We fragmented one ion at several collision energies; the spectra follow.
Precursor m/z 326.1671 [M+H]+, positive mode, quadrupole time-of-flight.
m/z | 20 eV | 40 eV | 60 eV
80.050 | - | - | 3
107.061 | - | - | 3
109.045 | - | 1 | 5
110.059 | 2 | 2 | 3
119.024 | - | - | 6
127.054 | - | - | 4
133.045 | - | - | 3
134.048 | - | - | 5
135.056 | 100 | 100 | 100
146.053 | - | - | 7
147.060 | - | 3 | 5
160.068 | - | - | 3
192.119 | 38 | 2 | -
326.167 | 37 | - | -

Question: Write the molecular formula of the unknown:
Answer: C19H20FN3O
Question: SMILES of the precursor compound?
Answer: Cc1cc(NC(=O)N2CCC(=Cc3ccccc3F)CC2)ccn1
